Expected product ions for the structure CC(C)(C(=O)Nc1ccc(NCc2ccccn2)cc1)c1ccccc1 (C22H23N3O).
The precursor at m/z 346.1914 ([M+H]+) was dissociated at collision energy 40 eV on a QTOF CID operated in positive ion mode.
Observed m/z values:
- mz 91.055 abund 0.20 (C7H7+)
- mz 105.070 abund 0.53 (C8H9+)
- mz 107.061 abund 0.21 (C6H7N2+)
- mz 108.068 abund 0.34 (C6H8N2+)
- mz 119.086 abund 1.00 (C9H11+)
- mz 134.048 abund 0.24 (C7H6N2O+)
- mz 183.092 abund 0.02 (C12H11N2+)
- mz 254.141 abund 0.16 (C16H18N2O+)
